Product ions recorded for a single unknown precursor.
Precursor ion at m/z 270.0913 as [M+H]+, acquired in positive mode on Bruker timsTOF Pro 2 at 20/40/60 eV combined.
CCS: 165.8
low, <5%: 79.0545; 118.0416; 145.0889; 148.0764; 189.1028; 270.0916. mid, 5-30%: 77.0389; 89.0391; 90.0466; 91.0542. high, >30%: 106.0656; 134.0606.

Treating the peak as [M+H]+ leaves a neutral of 270.0913 - 1.0073 = 269.0840 Da.
Within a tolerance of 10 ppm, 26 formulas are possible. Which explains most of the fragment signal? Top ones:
C19H11NO -0.2 ppm, 98%
C11H13ClFN5 -1.2 ppm, 100%
C9H9F2N7O +1.3 ppm, 98%
C11H15N3O3S +2.3 ppm, 100%
C9H12FN7S -6.9 ppm, 100%
Candidates C11H15N3O3S and C11H13ClFN5 share identical fragment coverage; final call C11H15N3O3S (+2.3 ppm, RDBE 6).
Main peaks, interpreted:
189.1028 C11H13N2O+, loss of H3NO2S
145.0889 C10H11N+, loss of CH5N2O3S
134.0606 C8H8NO+, loss of C3H8N2O2S
106.0656 C7H8N+, loss of C4H8N2O3S
91.0542 C7H7+, loss of C4H9N3O3S; benzyl/tropylium
90.0466 C7H6+, loss of C4H10N3O3S
89.0391 C7H5+, loss of C4H11N3O3S
79.0545 C6H7+, loss of C5H9N3O3S
77.0389 C6H5+, loss of C5H11N3O3S; phenyl
The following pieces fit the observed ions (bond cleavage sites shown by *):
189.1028 *N(Cc1ccc(C(N)=O)cc1)C1CC1
145.0889 *c1ccc(CN(*)C2CC2)cc1
134.0606 *Cc1ccc(C(N)=O)cc1
91.0542 *Cc1ccc(*)cc1
Structure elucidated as NC(=O)c1ccc(CN(C2CC2)S(N)(=O)=O)cc1; its formula is C11H15N3O3S.
